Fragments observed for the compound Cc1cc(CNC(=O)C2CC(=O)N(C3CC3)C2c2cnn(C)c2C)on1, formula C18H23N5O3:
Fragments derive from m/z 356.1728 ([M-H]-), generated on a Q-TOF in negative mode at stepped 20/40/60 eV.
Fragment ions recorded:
  <mz>98.0251</mz><i>26</i> [C4H4NO2-]
  <mz>147.0561</mz><i>8</i> [C8H7N2O-]
  <mz>193.0618</mz><i>39</i> [C9H9N2O3-]
  <mz>232.1087</mz><i>13</i> [C12H14N3O2-]
  <mz>244.1095</mz><i>46</i> [C13H14N3O2-]
  <mz>315.1474</mz><i>32</i> [C16H19N4O3-]
  <mz>356.1734</mz><i>100</i> [C18H22N5O3-]
Ion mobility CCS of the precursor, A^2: 190.3
